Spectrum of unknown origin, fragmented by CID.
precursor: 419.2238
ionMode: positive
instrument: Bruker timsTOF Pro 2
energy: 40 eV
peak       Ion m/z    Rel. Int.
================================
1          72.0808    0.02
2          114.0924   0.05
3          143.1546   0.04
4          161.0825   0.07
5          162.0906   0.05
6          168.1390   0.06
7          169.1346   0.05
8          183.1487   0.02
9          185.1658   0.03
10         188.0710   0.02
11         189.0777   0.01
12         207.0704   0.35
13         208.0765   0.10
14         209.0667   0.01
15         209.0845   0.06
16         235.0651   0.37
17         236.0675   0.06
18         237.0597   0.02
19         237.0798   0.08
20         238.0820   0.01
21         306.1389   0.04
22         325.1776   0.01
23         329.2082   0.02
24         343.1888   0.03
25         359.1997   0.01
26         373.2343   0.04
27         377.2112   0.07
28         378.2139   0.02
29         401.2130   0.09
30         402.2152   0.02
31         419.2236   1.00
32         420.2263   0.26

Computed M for [M+H]+: 419.2238 - 1.0073 = 418.2165
Candidates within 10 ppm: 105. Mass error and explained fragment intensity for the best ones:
C15H25F3N10O +0.1 ppm, 71%
C25H27FN4O -0.9 ppm, 82%
C20H36ClN2O3P +3.1 ppm, 71%
C20H30N6O2S +3.4 ppm, 86%
C22H28F2N4O2 -3.6 ppm, 78%
The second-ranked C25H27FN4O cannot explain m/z 373.2343, whereas C20H30N6O2S assigns it as C19H29N6O2+.
Chosen: C20H30N6O2S. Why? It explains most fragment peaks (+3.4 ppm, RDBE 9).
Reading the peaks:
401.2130 C20H29N6OS+, loss of water (H2O)
377.2112 C18H29N6OS+, loss of ketene (C2H2O)
237.0798 C10H13N4OS+, loss of C10H18N2O
235.0651 C10H11N4OS+, loss of C10H20N2O
209.0845 C9H13N4S+, loss of C11H18N2O2
207.0704 C9H11N4S+, loss of C11H20N2O2
169.1346 C9H17N2O+, loss of C11H14N4OS
168.1390 C10H18NO+, loss of C10H13N5OS
161.0825 C8H9N4+, loss of C12H22N2O2S
Fragment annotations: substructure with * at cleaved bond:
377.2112 *N1CC(CC)N(C(=O)Cc2c(C)nc3nc(SC)nn3c2C)CC1CC
237.0798 *C(=O)Cc1c(C)nc2nc(SC)nn2c1C
235.0651 *C(=O)Cc1c(C)nc2nc(SC)nn2c1C
209.0845 *Cc1c(C)nc2nc(SC)nn2c1C
Our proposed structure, N1(C(C)=O)CC(CC)N(C(=O)Cc2c(C)nc3nc(SC)nn3c2C)CC1CC, matches the formula C20H30N6O2S.
The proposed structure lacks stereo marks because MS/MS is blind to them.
